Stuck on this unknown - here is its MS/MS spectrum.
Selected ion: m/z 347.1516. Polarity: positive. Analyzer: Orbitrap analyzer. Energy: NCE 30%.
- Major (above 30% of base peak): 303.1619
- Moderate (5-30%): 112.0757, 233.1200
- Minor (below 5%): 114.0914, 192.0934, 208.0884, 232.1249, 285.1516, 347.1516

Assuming [M+H]+, what neutral mass results? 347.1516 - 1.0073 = 346.1443 Da.
For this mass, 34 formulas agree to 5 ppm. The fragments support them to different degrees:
C17H19FN4O3 +0.6 ppm, 100%
C18H23N2O3P -0.9 ppm, 100%
C10H27N4O5PS +1.0 ppm, 100%
C9H23FN6O5S +2.5 ppm, 100%
C15H24FN2O4P -4.2 ppm, 100%
Fragment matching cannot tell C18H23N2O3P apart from C17H19FN4O3; the correct formula is C17H19FN4O3 (+0.6 ppm, RDBE 10).
Diagnostic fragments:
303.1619 C16H20FN4O+, loss of carbon dioxide (CO2)
233.1200 C12H14FN4+, loss of C5H6O3
112.0757 C6H10NO+, loss of C11H10FN3O2
Annotation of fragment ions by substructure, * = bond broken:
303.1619 *C(C)(C)C(=O)N1CCn2c(Cc3ccccc3F)nnc2C1
233.1200 *N1CCn2c(Cc3ccccc3F)nnc2C1
Pretty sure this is CC(C)(C(=O)O)C(=O)N1CCn2c(Cc3ccccc3F)nnc2C1 - formula checks out as C17H19FN4O3.
